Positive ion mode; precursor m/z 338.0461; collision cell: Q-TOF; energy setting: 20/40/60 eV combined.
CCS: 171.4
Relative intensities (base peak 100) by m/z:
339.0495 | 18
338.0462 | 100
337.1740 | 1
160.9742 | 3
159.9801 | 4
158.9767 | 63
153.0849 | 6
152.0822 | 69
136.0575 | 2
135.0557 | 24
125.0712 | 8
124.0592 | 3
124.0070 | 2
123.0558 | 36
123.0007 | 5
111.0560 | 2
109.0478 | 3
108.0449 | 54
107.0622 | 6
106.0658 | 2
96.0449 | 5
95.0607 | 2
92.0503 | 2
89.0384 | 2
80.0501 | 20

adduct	[M+H]+
neutral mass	337.0385
formula	C15H13Cl2N3O2
precursor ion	C15H14Cl2N3O2+
groups	amide, benzene ring, pyrimidine, aryl chloride
smiles	O=C(Cc1cccc(Cl)c1Cl)N1CCc2nc[nH]c(=O)c2C1
